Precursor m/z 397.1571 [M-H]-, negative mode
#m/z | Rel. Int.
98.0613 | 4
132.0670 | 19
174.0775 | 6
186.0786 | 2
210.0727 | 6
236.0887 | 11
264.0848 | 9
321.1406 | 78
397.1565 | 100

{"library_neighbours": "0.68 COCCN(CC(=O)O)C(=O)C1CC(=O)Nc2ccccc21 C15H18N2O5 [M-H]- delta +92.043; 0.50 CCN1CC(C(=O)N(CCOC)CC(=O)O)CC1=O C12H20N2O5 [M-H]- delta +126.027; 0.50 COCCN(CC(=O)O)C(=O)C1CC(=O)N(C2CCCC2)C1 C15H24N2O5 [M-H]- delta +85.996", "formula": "C22H23FN2O4", "fragments": "321.1406 C20H18FN2O-, 264.0848 C17H11FNO-, 236.0887 C16H11FN-, 210.0727 C14H9FN-, 174.0775 C7H12NO4-, 132.0670 C5H10NO3-, 98.0613 C5H8NO-", "groups": "carboxylic acid, amide, methoxy, benzene ring, indole, aryl fluoride", "name": "2-{3-[2-(4-fluorophenyl)-1H-indol-3-yl]propanamido}-3-methoxy-2-methylpropanoic acid", "smiles": "COCC(C)(NC(=O)CCc1c(-c2ccc(F)cc2)[nH]c2ccccc12)C(=O)O", "instrument": "Bruker timsTOF Pro 2", "collision_energy": "20 eV", "ccs": "193.2"}
